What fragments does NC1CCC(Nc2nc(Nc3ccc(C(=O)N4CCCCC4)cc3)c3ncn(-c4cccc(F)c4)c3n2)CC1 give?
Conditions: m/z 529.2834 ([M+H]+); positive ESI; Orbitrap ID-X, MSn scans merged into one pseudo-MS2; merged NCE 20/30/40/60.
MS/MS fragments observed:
mz_values <- c(69.0696, 79.0540, 81.0696, 96.0804, 98.0962, 112.0753, 321.1261, 347.1051, 364.1316, 444.1946, 512.2574, 529.2843)
intensity_values <- c(34, 35, 100, 28, 31, 32, 27, 57, 27, 48, 15, 31)
label <- c("C5H9+", "C6H7+", "C6H9+", "C6H10N+", "C6H12N+", "C6H10NO+", "C17H14FN6+", "C18H12FN6O+", NA, "C24H23FN7O+", "C29H31FN7O+", "C29H34FN8O+")
